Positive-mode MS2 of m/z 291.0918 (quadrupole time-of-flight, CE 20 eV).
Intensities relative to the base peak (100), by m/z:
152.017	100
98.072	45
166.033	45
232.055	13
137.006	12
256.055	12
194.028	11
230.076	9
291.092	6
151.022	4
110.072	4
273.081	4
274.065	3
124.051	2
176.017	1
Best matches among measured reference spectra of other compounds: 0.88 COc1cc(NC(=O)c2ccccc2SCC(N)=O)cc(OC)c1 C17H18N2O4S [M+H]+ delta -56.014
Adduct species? [M+H]+
Neutral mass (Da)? 290.0837
Which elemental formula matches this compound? C13H14N4O2S
Top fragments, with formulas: 256.055 C13H10N3OS+; 232.055 C11H10N3OS+; 230.076 C12H12N3S+; 194.028 C9H8NO2S+; 166.033 C8H8NOS+; 152.017 C7H6NOS+; 137.006 C7H5OS+; 98.072 C4H8N3+
RDB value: 9
Which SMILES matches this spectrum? Cn1ccc(NC(=O)c2ccccc2SCC(N)=O)n1
Annotated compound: 2-[(carbamoylmethyl)sulfanyl]-N-(1-methyl-1H-pyrazol-3-yl)benzamide
